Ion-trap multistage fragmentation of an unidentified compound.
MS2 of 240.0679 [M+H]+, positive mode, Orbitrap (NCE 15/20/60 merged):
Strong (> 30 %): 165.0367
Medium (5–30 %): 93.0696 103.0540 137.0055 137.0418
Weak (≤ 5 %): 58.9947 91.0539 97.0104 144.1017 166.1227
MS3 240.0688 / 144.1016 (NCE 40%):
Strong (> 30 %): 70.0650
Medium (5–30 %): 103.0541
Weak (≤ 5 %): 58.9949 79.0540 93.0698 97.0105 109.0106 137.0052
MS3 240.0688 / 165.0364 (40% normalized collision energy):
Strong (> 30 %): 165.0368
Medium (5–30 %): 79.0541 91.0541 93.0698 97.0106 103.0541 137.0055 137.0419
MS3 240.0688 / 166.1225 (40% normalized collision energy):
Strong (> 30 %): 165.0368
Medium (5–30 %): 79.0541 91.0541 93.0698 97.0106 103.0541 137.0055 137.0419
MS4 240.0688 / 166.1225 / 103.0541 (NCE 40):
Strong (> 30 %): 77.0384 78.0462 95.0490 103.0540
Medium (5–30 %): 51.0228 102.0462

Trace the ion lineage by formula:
C11H14NO3S+, minus C2H5NO2 gives C9H9OS+
Deduce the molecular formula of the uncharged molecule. C11H13NO3S. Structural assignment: O=C(O)CNC(=O)c1cc2c(s1)CCCC2.
